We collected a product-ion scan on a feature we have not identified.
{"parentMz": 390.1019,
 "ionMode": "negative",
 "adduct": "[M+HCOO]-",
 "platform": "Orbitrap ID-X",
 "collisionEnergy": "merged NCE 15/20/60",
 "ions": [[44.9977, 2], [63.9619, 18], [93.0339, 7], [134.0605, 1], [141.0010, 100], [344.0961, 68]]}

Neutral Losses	CH2O2 (formic acid from the adduct) to 344.0961
Formula	C18H19NO4S
Smiles	CC(=O)c1cccc(NC(=O)CCCS(=O)(=O)c2ccccc2)c1
